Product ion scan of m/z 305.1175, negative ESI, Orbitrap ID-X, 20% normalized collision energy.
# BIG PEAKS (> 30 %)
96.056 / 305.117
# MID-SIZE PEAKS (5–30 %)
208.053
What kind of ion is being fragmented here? [M-H]-. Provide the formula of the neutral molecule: C15H19ClN4O. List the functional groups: amide; benzene ring; aryl chloride. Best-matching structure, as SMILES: Cc1nc(C)n(C(C)CC(=O)Nc2cc(Cl)ccc2C)n1.
